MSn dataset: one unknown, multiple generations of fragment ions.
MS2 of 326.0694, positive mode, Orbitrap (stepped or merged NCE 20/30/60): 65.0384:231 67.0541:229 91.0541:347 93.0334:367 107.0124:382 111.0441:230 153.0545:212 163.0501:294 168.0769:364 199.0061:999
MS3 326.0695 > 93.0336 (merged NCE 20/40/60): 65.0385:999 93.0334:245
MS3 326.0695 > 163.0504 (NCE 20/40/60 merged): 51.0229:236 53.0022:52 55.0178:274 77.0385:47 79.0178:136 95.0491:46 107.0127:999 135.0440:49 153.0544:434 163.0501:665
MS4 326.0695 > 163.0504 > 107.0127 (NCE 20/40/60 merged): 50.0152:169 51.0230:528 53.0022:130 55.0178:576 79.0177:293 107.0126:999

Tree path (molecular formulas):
C14H16NO6S+ -(C8H11NO5S)-> C6H5O+
What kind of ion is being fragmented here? [M+H]+. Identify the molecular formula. C14H15NO6S. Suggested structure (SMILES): O=C(O)C1C=CC(NS(=O)(=O)c2ccc3c(c2)OCCO3)C1.
